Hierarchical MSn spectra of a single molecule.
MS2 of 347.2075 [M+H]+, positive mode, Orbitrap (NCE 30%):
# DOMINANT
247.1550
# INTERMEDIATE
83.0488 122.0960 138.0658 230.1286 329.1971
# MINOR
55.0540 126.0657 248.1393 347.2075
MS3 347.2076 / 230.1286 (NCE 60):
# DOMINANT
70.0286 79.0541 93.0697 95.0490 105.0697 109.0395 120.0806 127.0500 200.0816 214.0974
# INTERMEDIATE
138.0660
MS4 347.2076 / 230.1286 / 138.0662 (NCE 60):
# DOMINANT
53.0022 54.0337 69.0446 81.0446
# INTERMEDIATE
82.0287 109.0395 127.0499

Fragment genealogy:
C18H27N4O3+, minus C5H11NO2 gives C13H16N3O+, minus C7H8 gives C6H8N3O+
{"formula": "C18H26N4O3", "smiles": "c1cc(OC)nc(NCC23CC(NC(=O)C4CC4C)(C2)C(C)(C)O3)n1"}
